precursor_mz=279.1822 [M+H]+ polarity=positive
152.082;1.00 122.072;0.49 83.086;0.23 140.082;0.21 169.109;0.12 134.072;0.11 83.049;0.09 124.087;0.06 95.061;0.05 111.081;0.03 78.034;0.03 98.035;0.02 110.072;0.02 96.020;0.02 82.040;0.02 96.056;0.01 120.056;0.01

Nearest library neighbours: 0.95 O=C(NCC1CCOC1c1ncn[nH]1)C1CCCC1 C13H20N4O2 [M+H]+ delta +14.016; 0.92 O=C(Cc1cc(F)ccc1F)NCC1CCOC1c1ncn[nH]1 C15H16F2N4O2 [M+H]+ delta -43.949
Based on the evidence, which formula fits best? C14H22N4O2
Assign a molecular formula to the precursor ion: C14H23N4O2+
2D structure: CC1(C)CC(C(=O)NCC2CCOC2c2ncn[nH]2)C1
Instrument: Bruker timsTOF Pro 2
CE: 40 eV
Collision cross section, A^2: 169.8
